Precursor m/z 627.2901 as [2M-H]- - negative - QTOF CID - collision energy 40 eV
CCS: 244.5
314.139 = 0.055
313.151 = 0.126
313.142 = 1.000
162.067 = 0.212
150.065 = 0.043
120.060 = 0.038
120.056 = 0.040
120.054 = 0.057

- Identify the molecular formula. C15H18N6O2
- Write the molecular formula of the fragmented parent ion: C30H35N12O4-
- Which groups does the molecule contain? amide, nitrile
- SMILES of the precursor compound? CN(CC1OCCC1c1ncn[nH]1)C(=O)c1ccc(C#N)n1C
- Which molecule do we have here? 5-cyano-N,1-dimethyl-N-{[(2S,3S)-3-(1H-1,2,4-triazol-5-yl)oxolan-2-yl]methyl}-1H-pyrrole-2-carboxamide
